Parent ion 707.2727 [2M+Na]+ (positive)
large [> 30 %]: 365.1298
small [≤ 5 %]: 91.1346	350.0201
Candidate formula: C14H17F3N6O
Which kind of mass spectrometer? Bruker timsTOF Pro 2
Collision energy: 20 eV
CCS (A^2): 280.1
